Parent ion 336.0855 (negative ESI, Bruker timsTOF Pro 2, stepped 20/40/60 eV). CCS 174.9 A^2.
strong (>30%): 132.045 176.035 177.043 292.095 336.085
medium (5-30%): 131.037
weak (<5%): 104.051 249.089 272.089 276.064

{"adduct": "[M-H]-", "neutral_mass": "337.0926", "formula": "C17H14F3NO3", "fragments": "292.095 C16H13F3NO-; 177.043 C9H7NO3-; 176.035 C9H6NO3-; 132.045 C8H6NO-; 131.037 C8H5NO-", "groups": "ester, benzene ring, pyridine, trifluoromethyl", "smiles": "O=C(OCc1cccc(C(F)(F)F)c1)c1cc2c([nH]c1=O)CCC2"}
